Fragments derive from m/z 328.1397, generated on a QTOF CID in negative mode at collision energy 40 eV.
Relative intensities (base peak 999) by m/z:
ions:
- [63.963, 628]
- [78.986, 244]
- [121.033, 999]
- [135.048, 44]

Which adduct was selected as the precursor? [M-H]-
Formula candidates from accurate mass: C16H24FNO3S (+2.7 ppm), C17H17F2N5 (+5.4 ppm), C8H21ClFN9O2 (-6.4 ppm); 39 CHNOPSFCl formulas within 10 ppm
State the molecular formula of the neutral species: C16H24FNO3S
What's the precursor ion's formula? C16H23FNO3S-
Structural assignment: CC(C)(C(=O)NCCS(=O)(=O)C(C)(C)C)c1ccc(F)cc1
